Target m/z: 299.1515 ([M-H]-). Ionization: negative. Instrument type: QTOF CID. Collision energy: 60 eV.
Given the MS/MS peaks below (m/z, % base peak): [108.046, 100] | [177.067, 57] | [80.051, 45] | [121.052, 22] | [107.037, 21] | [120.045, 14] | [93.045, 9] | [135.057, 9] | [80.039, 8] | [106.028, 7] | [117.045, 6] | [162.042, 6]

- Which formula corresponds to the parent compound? C16H20N4O2
- So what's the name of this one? 2-hydroxy-N-({5H,6H,7H,8H-imidazo[1,2-a]pyridin-6-yl}methyl)-N,6-dimethylpyridine-4-carboxamide
- Output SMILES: Cc1cc(C(=O)N(C)CC2CCc3nccn3C2)cc(O)n1
